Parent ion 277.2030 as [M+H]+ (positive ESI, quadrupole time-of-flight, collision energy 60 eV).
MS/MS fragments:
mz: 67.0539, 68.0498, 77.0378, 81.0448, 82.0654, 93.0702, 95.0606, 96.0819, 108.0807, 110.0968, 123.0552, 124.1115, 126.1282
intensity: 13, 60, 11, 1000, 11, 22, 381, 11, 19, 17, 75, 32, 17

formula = C15H24N4O
smiles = C(CC(=O)N1CCC2(CCCN(C)C2)C1)c1c[nH]cn1
name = 3-(1H-imidazol-4-yl)-1-{7-methyl-2,7-diazaspiro[4.5]decan-2-yl}propan-1-one
